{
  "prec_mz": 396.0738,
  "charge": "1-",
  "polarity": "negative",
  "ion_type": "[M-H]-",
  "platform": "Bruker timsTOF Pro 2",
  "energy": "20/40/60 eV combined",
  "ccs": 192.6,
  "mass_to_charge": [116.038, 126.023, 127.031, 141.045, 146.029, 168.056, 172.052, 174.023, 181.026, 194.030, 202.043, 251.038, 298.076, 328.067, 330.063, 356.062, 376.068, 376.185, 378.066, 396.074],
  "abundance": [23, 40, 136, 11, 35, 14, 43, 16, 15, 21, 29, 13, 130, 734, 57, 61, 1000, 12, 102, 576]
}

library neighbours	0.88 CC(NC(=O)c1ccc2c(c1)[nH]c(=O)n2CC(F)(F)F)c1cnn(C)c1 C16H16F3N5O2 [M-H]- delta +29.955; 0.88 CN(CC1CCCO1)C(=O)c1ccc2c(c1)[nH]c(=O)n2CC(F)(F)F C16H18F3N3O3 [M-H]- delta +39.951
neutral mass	397.0805
formula	C18H15ClF3N3O2
fragments	376.068 C18H13ClF2N3O2-, 356.062 C18H12ClFN3O2-, 172.052 C9H6N3O-, 127.031 C8H3N2-
smiles	c1ccc(Cl)c(CN(C)C(=O)c2ccc3c(c2)[nH]c(=O)n3CC(F)(F)F)c1
